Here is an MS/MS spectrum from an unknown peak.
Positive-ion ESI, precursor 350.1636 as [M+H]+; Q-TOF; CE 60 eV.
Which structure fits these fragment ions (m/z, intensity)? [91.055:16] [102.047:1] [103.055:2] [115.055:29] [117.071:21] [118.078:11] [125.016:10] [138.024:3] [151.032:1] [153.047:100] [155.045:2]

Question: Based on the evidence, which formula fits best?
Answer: C18H24ClN3O2
Question: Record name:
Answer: [(4-chloro-2,6-dimethylphenyl)methyl][(3-methyl-1,2,4-oxadiazol-5-yl)(oxan-4-yl)methyl]amine
Question: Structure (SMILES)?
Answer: O1CCC(C(NCc2c(C)cc(Cl)cc2C)c2nc(C)no2)CC1
